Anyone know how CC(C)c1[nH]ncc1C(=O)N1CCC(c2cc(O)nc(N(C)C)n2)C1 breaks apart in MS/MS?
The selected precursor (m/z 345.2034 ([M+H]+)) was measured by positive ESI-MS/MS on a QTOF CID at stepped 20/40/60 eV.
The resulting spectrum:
dominant, >30% | 137.0718 [C7H9N2O+] 209.1403 [C10H17N4O+] 345.2041 [C17H25N6O2+]
intermediate, 5-30% | 109.0408 [C5H5N2O+] 110.0616 119.0611 [C7H7N2+] 178.0986 [C9H12N3O+] 180.1140 [C9H14N3O+]
minor, <5% | 81.0459 [C4H5N2+] 109.0772 [C6H9N2+] 121.0406 [C6H5N2O+]
